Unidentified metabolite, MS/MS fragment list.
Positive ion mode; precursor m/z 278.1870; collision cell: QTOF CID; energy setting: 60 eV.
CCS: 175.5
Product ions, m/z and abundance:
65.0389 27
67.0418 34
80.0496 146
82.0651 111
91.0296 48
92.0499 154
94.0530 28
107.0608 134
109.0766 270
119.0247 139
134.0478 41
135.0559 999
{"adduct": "[M+H]+", "fragments": "135.0559 C7H7N2O+; 109.0766 C6H9N2+; 92.0499 C6H6N+", "formula": "C15H23N3O2", "rdbe": "6", "smiles": "Cc1cncc(NC(=O)NCC2CCOC2C(C)C)c1", "name": "1-(5-methylpyridin-3-yl)-3-{[2-(propan-2-yl)oxolan-3-yl]methyl}urea"}
